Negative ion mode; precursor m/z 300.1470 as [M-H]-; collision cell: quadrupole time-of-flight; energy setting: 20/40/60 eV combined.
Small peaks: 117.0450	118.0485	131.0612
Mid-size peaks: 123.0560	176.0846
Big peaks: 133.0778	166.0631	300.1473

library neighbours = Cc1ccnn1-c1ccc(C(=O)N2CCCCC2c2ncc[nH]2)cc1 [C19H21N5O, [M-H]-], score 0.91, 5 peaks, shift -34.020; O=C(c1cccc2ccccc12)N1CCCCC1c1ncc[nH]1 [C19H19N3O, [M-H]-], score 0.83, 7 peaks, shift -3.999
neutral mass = 301.1539
candidate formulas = C15H19N5O2 (+1.3 ppm), C9H25Cl2N7 (-1.9 ppm), C14H24ClN3O2 (-4.7 ppm), C7H24ClN9S (-7.0 ppm), C8H24FN7S2 (+8.0 ppm); 23 CHNOPSFCl formulas within 10 ppm
formula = C15H19N5O2
precursor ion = C15H18N5O2-
rdbe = 9
smiles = Cn1cc(C(N)=O)cc1C(=O)N1CCCCC1c1ncc[nH]1
